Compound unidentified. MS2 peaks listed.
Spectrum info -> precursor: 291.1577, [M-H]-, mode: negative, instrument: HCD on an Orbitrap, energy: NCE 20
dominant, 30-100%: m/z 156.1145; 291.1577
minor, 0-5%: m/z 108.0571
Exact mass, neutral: 292.1648. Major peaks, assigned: 156.1145 C7H14N3O-. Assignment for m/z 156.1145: C7H14N3O-. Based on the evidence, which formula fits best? C13H20N6O2. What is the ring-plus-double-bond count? 7. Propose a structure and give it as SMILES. n1ccc(NC(=O)N2CCN(CC(=O)NC)CC2)c(C)n1.
